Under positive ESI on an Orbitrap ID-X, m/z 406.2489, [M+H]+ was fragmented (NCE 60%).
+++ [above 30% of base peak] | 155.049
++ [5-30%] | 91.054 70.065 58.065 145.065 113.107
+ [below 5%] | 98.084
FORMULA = C25H31N3O2
SMILES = C1CC(OCC#CCN2CCN(C)CC2)CCN1C(=O)c1cccc2ccccc12
